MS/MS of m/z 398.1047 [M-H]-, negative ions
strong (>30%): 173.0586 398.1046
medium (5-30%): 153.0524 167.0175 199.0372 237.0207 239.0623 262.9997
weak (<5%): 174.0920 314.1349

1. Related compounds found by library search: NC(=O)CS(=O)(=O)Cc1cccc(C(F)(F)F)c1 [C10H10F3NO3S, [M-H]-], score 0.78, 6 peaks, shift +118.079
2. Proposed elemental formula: C19H20F3NO3S
3. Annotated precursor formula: C19H19F3NO3S-
4. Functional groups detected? amide, sulfone, benzene ring, trifluoromethyl
5. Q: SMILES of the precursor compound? CC(C)c1cccc(NC(=O)CS(=O)(=O)Cc2ccccc2C(F)(F)F)c1
6. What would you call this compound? N-[3-(propan-2-yl)phenyl]-2-{[2-(trifluoromethyl)phenyl]methanesulfonyl}acetamide
7. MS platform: Bruker timsTOF Pro 2
8. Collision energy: 20 eV
9. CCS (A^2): 183.8
